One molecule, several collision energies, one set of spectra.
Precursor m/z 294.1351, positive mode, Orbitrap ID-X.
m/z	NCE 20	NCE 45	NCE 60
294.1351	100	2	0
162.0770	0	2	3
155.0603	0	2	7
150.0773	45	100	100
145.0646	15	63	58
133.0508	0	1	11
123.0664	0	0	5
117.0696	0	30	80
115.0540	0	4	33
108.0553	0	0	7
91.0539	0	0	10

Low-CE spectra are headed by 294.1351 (C16H16N5O+); high-CE spectra are headed by 150.0773 (C6H8N5+).
Adduct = [M+H-H2O]+
Fragments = 150.0773 C6H8N5+; 145.0646 C10H9O+; 133.0508 C6H5N4+; 117.0696 C9H9+; 115.0540 C9H7+; 91.0539 C7H7+
Formula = C16H17N5O2
Smiles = Cn1cnc2c(NCC3(O)CCOc4ccccc43)ncnc21
